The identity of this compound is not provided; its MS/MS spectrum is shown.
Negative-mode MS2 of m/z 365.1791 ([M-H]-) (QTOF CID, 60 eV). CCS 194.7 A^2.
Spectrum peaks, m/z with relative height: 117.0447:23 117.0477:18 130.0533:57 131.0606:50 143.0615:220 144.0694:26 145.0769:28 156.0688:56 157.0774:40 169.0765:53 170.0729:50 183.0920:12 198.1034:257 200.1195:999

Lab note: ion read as [M-H]-, so M = 365.1791 + 1.0073 = 366.1864 Da.
Taking C21H23FN4O from the 54 candidates at 10 ppm (+2.1 ppm error, RDBE 12).
Top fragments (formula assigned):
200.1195 C12H14N3-, loss of C9H8FNO
198.1034 C12H12N3-, loss of C9H10FNO
170.0729 C10H8N3-, loss of C11H14FNO
169.0765 C11H9N2-, loss of C10H13FN2O
157.0774 C10H9N2-, loss of C11H13FN2O
156.0688 C10H8N2-, loss of C11H14FN2O
143.0615 C9H7N2-, loss of C12H15FN2O
131.0606 C8H7N2-, loss of C13H15FN2O
130.0533 C8H6N2-, loss of C13H16FN2O
All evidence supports C21H23FN4O with the connectivity CC(NC(=O)N1CCC(c2nc3ccccc3[nH]2)CC1)c1ccc(F)cc1.
